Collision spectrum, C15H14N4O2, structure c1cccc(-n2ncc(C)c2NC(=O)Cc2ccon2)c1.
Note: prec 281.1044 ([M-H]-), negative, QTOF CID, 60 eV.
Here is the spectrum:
strong (>30%): 68.015 [C3H2NO-]
medium (5-30%): 66.000 68.997 81.022 82.030 [C4H4NO-] 92.050 101.039 108.009 [C5H2NO2-] 116.050 117.045 122.036 [C5H4N3O-]
weak (<5%): 141.045 [C9H5N2-] 183.046
CCS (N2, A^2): 164.6
